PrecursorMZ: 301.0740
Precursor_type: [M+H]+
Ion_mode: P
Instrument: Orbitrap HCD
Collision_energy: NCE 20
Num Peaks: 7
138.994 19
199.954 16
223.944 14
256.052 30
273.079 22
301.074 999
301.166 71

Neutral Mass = 300.0666
Candidate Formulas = C8H15Cl2FN6O (-0.4 ppm), C16H13ClN2O2 (+0.6 ppm), C14H9FN4O3 (+2.8 ppm), C11H14Cl2N6 (+3.4 ppm), C10H8N10S (+4.4 ppm); 26 CHNOPSFCl formulas within 5 ppm
Formula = C16H13ClN2O2
Fragments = 256.052 C15H11ClNO+
Rdbe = 11
Smiles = N#Cc1c(N2CCCC2)cc(-c2ccc(Cl)cc2)oc1=O
Name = 6-(4-chlorophenyl)-2-oxo-4-(1-pyrrolidinyl)-2H-pyran-3-carbonitrile
